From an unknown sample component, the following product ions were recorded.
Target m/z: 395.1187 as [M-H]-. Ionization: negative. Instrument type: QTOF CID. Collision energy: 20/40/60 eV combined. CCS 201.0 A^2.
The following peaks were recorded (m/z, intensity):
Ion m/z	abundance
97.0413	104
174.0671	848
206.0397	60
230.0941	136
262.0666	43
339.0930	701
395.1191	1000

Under [M-H]-, neutral M equals 395.1187 + 1.0073 = 396.1260 Da.
Mass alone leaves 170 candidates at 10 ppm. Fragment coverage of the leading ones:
C18H14F2N8O +0.3 ppm, 100%
C15H23F2N2O6P -0.5 ppm, 100%
C13H20N10OS2 -0.8 ppm, 100%
C20H20N4O3S +0.9 ppm, 98%
C12H16N10O6 +1.4 ppm, 100%
Fragment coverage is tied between C20H20N4O3S and C12H16N10O6; the assignment is C20H20N4O3S (+0.9 ppm, RDBE 13).
The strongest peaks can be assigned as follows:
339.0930 C17H15N4O2S-, loss of C3H4O
206.0397 C9H8N3OS-, loss of C11H11NO2
The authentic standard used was N-[3-(3-methoxyphenyl)-1,2,4-thiadiazol-5-yl]-2-(N-methylpropanamido)benzamide, C20H20N4O3S, SMILES CCC(=O)N(C)c1ccccc1C(=O)Nc1nc(-c2cccc(OC)c2)ns1.
